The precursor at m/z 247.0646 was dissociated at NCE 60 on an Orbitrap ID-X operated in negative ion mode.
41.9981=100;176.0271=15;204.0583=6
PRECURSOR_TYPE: [M-H]-
Top-ranked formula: C13H13ClN2O
Precursor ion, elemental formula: C13H12ClN2O-
Diagnostic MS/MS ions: 41.9981 = cyanate
Class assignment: Organoheterocyclic compounds > Indoles and derivatives > Carbazoles
Structure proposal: NC(=O)C1CCCc2c1[nH]c1ccc(Cl)cc21
